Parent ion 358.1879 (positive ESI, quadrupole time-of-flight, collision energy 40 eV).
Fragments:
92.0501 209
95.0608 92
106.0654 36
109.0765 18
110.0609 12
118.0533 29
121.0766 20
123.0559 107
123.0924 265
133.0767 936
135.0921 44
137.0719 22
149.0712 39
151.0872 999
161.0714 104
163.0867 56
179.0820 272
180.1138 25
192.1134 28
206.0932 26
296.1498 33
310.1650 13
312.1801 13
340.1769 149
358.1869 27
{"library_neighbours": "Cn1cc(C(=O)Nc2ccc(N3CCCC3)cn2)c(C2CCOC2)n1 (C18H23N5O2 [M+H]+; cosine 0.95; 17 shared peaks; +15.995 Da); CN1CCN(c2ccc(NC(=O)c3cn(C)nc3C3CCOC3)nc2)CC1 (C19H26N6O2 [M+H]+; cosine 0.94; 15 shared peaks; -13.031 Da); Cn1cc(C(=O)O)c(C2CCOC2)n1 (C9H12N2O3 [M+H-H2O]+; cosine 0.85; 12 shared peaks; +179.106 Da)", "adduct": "[M+H]+", "neutral_mass": "357.1801", "formula": "C18H23N5O3", "fragments": "179.0820 C9H11N2O2+; 151.0872 C8H11N2O+; 133.0767 C8H9N2+", "smiles": "Cn1cc(C(=O)Nc2ccc(N3CCOCC3)cn2)c(C2CCOC2)n1"}
